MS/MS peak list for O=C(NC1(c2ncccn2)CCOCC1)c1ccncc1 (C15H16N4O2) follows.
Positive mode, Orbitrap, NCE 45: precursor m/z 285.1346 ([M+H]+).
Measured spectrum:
"80.049","18" C5H6N+
"95.060","9" C5H7N2+
"96.044","2" C5H6NO+
"106.028","4" C6H4NO+
"123.055","100" C6H7N2O+
"133.076","18" C8H9N2+
"135.091","3" C8H11N2+
"161.071","3" C9H9N2O+
"163.086","4" C9H11N2O+
"285.135","4" C15H17N4O2+
